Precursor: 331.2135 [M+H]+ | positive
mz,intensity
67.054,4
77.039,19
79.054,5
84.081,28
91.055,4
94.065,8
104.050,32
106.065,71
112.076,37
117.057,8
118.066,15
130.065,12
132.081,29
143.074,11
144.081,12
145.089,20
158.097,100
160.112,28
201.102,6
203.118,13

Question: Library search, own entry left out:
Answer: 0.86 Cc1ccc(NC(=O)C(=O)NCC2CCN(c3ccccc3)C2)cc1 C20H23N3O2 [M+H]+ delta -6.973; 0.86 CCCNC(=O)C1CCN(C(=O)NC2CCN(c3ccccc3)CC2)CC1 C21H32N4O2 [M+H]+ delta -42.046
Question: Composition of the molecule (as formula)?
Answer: C18H26N4O2
Question: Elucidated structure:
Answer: NC(=O)C1CCN(C(=O)NCC2CCN(c3ccccc3)C2)CC1
Question: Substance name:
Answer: N1-[(1-phenylpyrrolidin-3-yl)methyl]piperidine-1,4-dicarboxamide
Question: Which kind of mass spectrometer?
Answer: Bruker timsTOF Pro 2
Question: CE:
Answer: 60 eV
Question: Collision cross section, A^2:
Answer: 175.6
